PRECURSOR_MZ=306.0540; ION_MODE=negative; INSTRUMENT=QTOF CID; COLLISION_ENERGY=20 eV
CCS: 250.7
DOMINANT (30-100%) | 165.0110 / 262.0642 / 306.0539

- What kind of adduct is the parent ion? [M-H]-
- What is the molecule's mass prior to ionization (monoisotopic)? 307.0611
- Empirical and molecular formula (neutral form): C15H14ClNO4
- Assign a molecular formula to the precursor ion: C15H13ClNO4-
- Determine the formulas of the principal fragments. 262.0642 C14H13ClNO2-; 165.0110 C9H6ClO-
- Which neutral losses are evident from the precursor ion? CO2 (carbon dioxide) to 262.0642
- Predicted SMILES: O=C(O)C1CCN(C(=O)C2=Cc3cc(Cl)ccc3OC2)C1
